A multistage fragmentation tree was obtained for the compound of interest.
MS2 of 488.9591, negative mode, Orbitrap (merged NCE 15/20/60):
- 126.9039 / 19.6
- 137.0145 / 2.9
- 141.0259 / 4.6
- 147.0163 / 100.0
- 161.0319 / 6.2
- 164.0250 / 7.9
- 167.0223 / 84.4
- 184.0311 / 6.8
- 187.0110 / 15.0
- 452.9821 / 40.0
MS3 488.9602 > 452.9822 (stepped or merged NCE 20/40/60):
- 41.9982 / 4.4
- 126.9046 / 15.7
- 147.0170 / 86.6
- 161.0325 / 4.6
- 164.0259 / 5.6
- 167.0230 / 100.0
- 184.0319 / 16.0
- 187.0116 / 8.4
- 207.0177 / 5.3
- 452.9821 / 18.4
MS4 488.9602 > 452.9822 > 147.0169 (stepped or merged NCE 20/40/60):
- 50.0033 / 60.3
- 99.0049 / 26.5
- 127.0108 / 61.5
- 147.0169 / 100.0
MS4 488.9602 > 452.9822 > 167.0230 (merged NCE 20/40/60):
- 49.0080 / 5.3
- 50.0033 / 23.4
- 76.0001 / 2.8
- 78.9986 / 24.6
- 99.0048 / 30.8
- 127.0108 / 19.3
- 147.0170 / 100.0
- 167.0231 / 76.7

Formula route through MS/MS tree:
C14H11ClF4IN4O- -(ClH)-> C14H10F4IN4O- -(C9H8FIN2O)-> C5H2F3N2-
C14H11ClF4IN4O- -(ClH)-> C14H10F4IN4O- -(C9H7IN2O)-> C5H3F4N2-
ADDUCT: [M+Cl]-
FORMULA: C14H11F4IN4O
SMILES: O=C(Cn1nc(C(F)F)cc1C(F)F)NN=Cc1cccc(I)c1
